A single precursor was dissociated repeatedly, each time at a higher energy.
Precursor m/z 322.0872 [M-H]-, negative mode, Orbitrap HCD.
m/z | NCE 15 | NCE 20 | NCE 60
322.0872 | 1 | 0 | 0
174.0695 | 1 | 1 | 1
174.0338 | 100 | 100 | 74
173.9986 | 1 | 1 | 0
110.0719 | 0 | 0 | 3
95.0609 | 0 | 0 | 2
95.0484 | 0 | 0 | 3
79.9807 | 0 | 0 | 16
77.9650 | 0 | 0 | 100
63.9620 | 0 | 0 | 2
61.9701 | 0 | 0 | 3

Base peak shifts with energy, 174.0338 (C5H8N3O2S-) first, then 77.9650 (NO2S-) at the top of the ramp.
{"fragments": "174.0338 C5H8N3O2S-; 79.9807 H2NO2S-; 77.9650 NO2S-", "formula": "C14H17N3O4S", "smiles": "C(=O)(O)C(CNS(=O)(=O)c1c(C)cnn1C)c1ccccc1"}
